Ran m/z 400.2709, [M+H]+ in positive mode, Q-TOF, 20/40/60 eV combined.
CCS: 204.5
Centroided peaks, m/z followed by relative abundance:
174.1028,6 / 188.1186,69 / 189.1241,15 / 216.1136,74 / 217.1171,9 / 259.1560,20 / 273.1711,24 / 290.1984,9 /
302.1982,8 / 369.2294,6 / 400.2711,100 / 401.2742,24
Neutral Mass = 399.2634
Precursor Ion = C22H34N5O2+
Fragments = 369.2294 C21H29N4O2+; 302.1982 C16H24N5O+; 290.1984 C15H24N5O+; 273.1711 C15H21N4O+; 259.1560 C14H19N4O+; 216.1136 C12H14N3O+; 188.1186 C11H14N3+; 174.1028 C10H12N3+
Formula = C22H33N5O2
Smiles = Cc1nc2c(c(C)nn2C)c(C)c1CC(=O)N1CCN(C)C2(CCOCC2)CC1
